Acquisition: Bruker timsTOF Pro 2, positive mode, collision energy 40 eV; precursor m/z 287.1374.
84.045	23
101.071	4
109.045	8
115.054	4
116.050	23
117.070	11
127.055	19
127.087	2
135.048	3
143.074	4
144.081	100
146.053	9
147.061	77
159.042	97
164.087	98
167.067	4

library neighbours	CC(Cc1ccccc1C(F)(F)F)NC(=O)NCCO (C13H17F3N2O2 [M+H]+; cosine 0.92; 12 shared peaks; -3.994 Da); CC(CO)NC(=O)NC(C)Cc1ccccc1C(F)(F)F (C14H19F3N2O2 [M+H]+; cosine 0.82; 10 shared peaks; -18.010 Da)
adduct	[M+H]+
formula	C14H17F3N2O
fragments	167.067 C10H9F2+; 164.087 C10H11FN+; 159.042 C8H6F3+; 147.061 C10H8F+; 115.054 C9H7+; 109.045 C7H6F+; 101.071 C4H9N2O+; 84.045 C4H6NO+
smiles	CC(Cc1ccccc1C(F)(F)F)NC(=O)N1CCC1
